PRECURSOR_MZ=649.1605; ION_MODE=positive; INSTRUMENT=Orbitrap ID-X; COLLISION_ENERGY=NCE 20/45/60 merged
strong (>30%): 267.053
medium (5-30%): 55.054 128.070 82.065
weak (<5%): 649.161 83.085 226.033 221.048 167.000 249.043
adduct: [M+H]+
neutral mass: 648.1511
precursor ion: C29H35Cl2N6O3S2+
fragments: 267.053 C12H12ClN2O3+; 128.070 C6H10NO2+; 82.065 C5H8N+; 55.054 C4H7+
formula: C29H34Cl2N6O3S2
class: Piperazines
groups: carboxylic acid; amide; tertiary amine; pyridine; piperidine; piperazine; thiophene
smiles: O=C(Nc1nc(-c2cc(Cl)cs2)c(N2CCN(C3CCCCC3)CC2)s1)c1cnc(N2CCC(C(=O)O)CC2)c(Cl)c1
name: Avatrombopag
